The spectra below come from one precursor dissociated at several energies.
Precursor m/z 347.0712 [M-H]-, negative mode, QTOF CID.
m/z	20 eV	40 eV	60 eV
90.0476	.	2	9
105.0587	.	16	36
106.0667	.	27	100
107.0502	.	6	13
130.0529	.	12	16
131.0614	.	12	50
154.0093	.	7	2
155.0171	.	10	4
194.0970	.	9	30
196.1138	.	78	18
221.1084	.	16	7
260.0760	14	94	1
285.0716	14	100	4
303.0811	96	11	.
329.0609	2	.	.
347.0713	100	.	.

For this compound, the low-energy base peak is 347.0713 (C16H15N2O5S-) and the high-energy base peak is 106.0667 (C7H8N-).
fragments: 303.0811 C15H15N2O3S-, 285.0716 C15H13N2O2S-, 260.0760 C14H14NO2S-, 155.0171 C7H7O2S-, 131.0614 C8H7N2-, 107.0502 C7H7O-, 106.0667 C7H8N-, 105.0587 C7H7N-
formula: C16H16N2O5S
smiles: c1ccc(NS(=O)(=O)c2ccc(C(=O)O)c(C)c2)c(C(N)=O)c1C
